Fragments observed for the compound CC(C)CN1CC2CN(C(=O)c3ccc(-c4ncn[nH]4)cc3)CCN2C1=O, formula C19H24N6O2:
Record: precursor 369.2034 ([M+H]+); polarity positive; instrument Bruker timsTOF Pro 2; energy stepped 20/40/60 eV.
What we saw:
high (> 30 %) | 172.0511 [C9H6N3O+], 144.0559 [C8H6N3+]
mid (5–30 %) | 369.2042 [C19H25N6O2+], 117.0450
low (≤ 5 %) | 90.0341 [C6H4N+]
CCS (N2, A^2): 196.4
